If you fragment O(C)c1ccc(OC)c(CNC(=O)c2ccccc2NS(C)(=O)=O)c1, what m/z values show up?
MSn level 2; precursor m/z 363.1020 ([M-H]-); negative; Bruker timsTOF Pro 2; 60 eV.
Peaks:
92.0499;0.62 <C6H6N->|108.0211;0.13|134.0250;0.40|135.0326;1.00|136.0399;0.21|145.0407;0.45 <C8H5N2O->|253.0612;0.26|254.0695;0.21
CCS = 182.8
